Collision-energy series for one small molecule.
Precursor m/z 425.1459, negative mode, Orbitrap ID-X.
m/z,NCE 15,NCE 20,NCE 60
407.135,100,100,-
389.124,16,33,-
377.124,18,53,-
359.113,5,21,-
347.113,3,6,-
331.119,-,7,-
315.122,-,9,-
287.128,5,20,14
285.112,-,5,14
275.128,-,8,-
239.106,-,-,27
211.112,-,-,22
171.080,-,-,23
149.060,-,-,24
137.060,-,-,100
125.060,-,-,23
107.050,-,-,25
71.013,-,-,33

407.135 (C20H23O9-) is most intense at low collision energy but is overtaken by 137.060 (C8H9O2-) at high collision energy.
Adduct	[M-H]-
Formula	C20H26O10
Class	Lipids and lipid-like molecules > Prenol lipids
Np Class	Terpenoids > Triterpenoids
Smiles	CC1=CC(=O)C(O)C2(C)C1CC1OC(=O)C(O)C3(O)C4(CO)OCC13C2C(O)C4O
Name	yadanziolide A
